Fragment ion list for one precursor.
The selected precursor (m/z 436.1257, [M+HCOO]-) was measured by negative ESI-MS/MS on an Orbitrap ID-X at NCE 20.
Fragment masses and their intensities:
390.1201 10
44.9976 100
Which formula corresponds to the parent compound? C20H25NO3S2
Contained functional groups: amide; sulfone; benzene ring; thiophene
Which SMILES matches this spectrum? CS(=O)(=O)c1ccc(CCC(=O)NCC2(c3cccs3)CCCC2)cc1
